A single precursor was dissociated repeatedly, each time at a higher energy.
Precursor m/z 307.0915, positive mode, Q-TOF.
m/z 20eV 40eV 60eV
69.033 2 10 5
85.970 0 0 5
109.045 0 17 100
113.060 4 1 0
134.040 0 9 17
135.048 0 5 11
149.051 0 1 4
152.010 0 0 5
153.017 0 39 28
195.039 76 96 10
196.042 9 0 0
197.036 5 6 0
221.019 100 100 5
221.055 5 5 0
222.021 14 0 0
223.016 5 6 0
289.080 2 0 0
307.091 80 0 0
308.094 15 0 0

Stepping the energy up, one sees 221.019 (C10H6FN2OS+) lose its lead to 109.045 (C7H6F+).
adduct: [M+H]+
fragments: 221.019 C10H6FN2OS+, 195.039 C9H8FN2S+, 109.045 C7H6F+
formula: C15H15FN2O2S
smiles: CC1OCCC1C(=O)Nc1ncc(-c2ccc(F)cc2)s1
